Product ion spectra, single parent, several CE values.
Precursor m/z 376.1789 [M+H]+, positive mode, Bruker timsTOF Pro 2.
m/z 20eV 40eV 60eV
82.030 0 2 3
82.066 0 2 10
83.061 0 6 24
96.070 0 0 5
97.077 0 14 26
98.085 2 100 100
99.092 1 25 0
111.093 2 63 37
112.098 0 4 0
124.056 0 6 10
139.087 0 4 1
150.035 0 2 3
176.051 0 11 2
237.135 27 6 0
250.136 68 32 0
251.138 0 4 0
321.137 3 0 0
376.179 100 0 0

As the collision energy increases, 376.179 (C18H23FN5O3+) gives way to 98.085 (C5H10N2+) as the dominant ion.
formula: C18H22FN5O3
smiles: C(C(=O)Nc1cc(C)no1)N1CCN(CC(=O)Nc2ccc(F)cc2)CC1
